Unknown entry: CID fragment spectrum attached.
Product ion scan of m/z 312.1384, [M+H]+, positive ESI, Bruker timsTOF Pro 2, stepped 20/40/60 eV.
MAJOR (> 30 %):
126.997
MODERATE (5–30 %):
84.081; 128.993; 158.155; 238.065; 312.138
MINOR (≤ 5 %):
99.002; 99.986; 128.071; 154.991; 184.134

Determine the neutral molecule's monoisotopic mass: 311.1304. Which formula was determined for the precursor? C14H22N3O3S+. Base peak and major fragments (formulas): 158.155 C9H20NO+, 126.997 C4H3N2OS+, 84.081 C5H10N+. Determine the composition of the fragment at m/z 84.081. C5H10N+. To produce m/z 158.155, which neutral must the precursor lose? C5H2N2O2S. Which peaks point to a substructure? 84.081 = tetrahydropyridinium (piperidine type). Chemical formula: C14H21N3O3S. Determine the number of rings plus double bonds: 6. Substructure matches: amide, piperidine, thiazole. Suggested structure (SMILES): CC(C)COC1CCN(C(=O)C(=O)Nc2nccs2)CC1.
